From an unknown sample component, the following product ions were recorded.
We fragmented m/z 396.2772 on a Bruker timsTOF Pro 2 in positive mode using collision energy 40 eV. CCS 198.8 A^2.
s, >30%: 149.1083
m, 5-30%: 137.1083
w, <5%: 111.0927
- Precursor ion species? [M+H]+
- Composition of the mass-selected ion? C23H34N5O+
- Interpret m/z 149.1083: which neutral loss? C14H21N3O
- Molecular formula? C23H33N5O
- SMILES: Cc1nc2n(c1CN1CCN(CC(=O)NC(C)c3ccccc3)CC1)CCCC2
